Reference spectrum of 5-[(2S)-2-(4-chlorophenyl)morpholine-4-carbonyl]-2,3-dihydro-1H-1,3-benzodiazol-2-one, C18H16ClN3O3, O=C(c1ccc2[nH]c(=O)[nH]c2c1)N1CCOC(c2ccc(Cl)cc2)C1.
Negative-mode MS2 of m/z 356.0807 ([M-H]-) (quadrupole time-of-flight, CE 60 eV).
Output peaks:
strong: [132.033]
medium: [133.041	145.041	158.037]
weak: [131.025	161.037	172.052	186.031	188.047	200.045	214.062]
